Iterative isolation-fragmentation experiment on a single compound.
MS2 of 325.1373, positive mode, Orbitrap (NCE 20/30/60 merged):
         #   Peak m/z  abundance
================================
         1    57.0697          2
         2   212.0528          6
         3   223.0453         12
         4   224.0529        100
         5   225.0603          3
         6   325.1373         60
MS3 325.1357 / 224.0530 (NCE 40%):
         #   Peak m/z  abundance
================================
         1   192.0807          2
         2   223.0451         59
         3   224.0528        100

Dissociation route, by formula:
C19H21N2OS+, minus C5H11NO gives C14H10NS+
adduct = [M+H]+
formula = C19H20N2OS
name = N-[4-(1,3-benzothiazol-2-yl)benzyl]pentanamide
smiles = CCCCC(=O)NCc1ccc(-c2nc3ccccc3s2)cc1
